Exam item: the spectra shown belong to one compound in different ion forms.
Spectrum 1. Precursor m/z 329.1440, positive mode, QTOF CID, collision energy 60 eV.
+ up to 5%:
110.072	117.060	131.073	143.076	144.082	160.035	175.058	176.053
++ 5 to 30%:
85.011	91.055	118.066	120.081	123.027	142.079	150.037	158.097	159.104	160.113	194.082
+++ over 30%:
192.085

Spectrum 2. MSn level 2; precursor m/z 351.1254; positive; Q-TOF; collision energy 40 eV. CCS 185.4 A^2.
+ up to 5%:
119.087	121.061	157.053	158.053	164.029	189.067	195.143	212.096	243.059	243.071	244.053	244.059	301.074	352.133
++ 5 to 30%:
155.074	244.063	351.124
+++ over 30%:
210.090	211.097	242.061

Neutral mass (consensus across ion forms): 328.1367 from 329.1440 as [M+H]+; 328.1362 from 351.1254 as [M+Na]+
FORMULA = C17H20N4OS
FRAGMENTS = from the [M+Na]+ precursor, 244.053 C12H10N3OS+; 242.061 C12H13NNaOS+
SMILES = Cc1ccc(N2CCCC(Sc3nncn3C3CC3)C2=O)cc1
